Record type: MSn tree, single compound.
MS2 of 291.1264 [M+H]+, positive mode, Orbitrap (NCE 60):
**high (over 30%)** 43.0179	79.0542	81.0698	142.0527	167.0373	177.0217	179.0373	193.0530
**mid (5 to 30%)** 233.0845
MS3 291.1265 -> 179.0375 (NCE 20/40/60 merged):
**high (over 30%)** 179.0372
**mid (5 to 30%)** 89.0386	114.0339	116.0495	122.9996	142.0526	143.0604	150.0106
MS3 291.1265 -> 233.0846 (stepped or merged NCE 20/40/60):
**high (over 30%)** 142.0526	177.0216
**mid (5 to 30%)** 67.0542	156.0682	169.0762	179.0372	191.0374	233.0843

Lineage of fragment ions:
C16H20ClN2O+ -(C7H12O)-> C9H8ClN2+
C16H20ClN2O+ -(C3H6O)-> C13H14ClN2+
Formula	C16H19ClN2O
Smiles	Cc1c(N2C3CCC2CC(C)(O)C3)ccc(C#N)c1Cl
